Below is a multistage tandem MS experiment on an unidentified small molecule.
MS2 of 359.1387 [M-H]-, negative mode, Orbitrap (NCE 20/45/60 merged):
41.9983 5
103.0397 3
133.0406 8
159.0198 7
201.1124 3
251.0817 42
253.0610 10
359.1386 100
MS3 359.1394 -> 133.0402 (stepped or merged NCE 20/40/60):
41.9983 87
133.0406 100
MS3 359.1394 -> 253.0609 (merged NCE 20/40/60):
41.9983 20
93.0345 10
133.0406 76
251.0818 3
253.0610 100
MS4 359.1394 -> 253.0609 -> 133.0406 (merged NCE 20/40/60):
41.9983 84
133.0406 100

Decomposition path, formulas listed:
C22H19N2O3- -(C15H14O2)-> C7H5N2O-
C22H19N2O3- -(C8H10)-> C14H9N2O3- -(C7H4O2)-> C7H5N2O-
- Anyone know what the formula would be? C22H20N2O3
- Resolved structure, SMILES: COc1ccccc1C(=O)Nc1cccc(NC(=O)c2cccc(C)c2)c1
